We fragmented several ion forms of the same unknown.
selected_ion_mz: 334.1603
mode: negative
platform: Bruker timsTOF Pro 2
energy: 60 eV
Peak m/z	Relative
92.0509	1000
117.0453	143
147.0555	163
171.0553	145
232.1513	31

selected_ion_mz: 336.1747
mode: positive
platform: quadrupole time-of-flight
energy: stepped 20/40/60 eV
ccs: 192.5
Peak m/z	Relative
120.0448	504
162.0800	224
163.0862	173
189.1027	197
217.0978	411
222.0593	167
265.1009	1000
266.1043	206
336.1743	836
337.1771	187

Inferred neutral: 335.1676 from 334.1603 as [M-H]-; 335.1674 from 336.1747 as [M+H]+
Composition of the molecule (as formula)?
C17H25N3O2S
Which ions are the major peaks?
from the [M+H]+ precursor, 265.1009 C13H17N2O2S+, 217.0978 C12H13N2O2+, 189.1027 C11H13N2O+, 162.0800 C9H10N2O+, 120.0448 C7H6NO+
Annotation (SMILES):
CSC(C)C(=O)Nc1ccc(C(=O)NCCN2CCCC2)cc1
